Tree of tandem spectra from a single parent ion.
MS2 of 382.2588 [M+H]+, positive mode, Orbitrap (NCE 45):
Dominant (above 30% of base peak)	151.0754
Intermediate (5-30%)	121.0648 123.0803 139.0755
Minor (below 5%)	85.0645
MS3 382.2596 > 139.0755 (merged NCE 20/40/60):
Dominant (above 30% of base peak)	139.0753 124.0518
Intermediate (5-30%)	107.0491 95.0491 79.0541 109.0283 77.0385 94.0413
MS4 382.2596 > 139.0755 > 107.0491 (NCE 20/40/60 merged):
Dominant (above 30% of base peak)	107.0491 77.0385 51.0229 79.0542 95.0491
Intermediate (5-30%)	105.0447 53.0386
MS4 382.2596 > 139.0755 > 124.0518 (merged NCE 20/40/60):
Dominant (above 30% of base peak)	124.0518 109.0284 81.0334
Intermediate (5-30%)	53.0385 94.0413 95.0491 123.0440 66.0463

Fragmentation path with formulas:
C21H36NO5+ -(C13H25NO3)-> C8H11O2+ -(CH4O)-> C7H7O+
C21H36NO5+ -(C13H25NO3)-> C8H11O2+ -(CH3)-> C7H8O2+
Q: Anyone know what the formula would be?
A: C21H35NO5
Q: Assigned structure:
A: COc1ccc(OC)c(COCC(O)CN2C(C)(C)CC(O)CC2(C)C)c1
